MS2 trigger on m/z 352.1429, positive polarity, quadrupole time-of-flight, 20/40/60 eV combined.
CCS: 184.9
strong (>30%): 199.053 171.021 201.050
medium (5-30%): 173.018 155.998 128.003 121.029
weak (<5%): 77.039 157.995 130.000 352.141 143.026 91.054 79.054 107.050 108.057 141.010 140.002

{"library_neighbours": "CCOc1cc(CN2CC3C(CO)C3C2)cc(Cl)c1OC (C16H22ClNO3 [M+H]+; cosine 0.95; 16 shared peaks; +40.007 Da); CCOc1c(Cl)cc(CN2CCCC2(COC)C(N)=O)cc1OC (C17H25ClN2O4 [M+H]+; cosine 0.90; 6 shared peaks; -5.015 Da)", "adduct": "[M+H]+", "formula": "C17H22ClN3O3", "smiles": "c1(CNC2CC(O)C2n2cccn2)cc(Cl)c(OC)c(OCC)c1"}
